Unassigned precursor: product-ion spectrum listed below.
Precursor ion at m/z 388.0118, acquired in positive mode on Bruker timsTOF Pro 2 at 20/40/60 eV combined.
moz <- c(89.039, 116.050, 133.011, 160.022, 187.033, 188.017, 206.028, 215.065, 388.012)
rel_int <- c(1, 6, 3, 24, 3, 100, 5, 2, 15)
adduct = [M+H]+
formula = C17H14BrN3OS
groups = amide; benzene ring; pyridine; thiazole; aryl bromide
smiles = CCN(C(=O)c1csc(-c2ccccc2)n1)c1ccc(Br)cn1
